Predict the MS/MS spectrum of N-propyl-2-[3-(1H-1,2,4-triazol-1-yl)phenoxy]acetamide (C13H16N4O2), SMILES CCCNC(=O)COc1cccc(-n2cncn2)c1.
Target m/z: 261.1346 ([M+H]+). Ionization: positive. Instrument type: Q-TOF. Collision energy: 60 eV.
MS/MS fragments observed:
mz	abundance
63.0234	0.05
70.0402	0.08
77.0385	0.08
79.0419	1.00
90.0341	0.12
92.0260	0.10
92.0498	0.04
93.0340	0.09
105.0447	0.07
106.0531	0.17
107.0495	0.05
107.0606	0.04
117.0451	0.09
119.0610	0.05
132.0567	0.06
133.0639	0.20
135.0562	0.05
145.0636	0.08
162.0662	0.15
174.0663	0.14
